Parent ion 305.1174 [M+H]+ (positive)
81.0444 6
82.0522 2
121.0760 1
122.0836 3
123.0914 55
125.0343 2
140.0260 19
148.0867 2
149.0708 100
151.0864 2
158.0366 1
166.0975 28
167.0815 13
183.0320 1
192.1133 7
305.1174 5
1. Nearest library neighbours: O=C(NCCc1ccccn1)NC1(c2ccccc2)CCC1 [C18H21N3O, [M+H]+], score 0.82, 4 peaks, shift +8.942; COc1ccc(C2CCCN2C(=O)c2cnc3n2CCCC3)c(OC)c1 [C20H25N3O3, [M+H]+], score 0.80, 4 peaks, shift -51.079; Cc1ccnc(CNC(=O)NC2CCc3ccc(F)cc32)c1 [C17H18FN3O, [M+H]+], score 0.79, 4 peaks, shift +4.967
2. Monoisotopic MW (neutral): 304.1091
3. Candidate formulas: C11H18FN4O3P (+0.2 ppm), C15H17ClN4O (+3.4 ppm), C10H22FO7P (+4.6 ppm); 25 CHNOPSFCl formulas within 5 ppm
4. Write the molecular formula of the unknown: C15H17ClN4O
5. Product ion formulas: 166.0975 C8H12N3O+; 149.0708 C8H9N2O+; 123.0914 C7H11N2+
6. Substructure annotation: amide, pyridine, imidazole, aryl chloride
7. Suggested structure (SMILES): CC(NC(=O)c1cnc2n1CCCC2)c1ccc(Cl)cn1
8. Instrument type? Orbitrap ID-X
9. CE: NCE 45%
